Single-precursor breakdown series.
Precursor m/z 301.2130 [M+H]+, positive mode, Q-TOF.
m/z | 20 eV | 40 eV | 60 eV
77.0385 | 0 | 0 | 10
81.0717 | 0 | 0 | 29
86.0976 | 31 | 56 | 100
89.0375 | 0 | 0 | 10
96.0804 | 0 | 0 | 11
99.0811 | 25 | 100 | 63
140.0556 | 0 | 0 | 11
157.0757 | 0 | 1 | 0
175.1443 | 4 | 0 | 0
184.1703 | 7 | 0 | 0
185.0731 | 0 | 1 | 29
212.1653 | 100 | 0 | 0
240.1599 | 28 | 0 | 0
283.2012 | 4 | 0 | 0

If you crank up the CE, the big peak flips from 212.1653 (C12H22NO2+) to 86.0976 (C5H12N+).
Fragments: 240.1599 C13H22NO3+; 212.1653 C12H22NO2+; 99.0811 C6H11O+; 96.0804 C6H10N+; 89.0375 C7H5+; 86.0976 C5H12N+; 81.0717 C6H9+
Formula: C15H28N2O4
Smiles: CC(C)CC(NC(=O)C1OC(C)CC1C)C(=O)NCCO
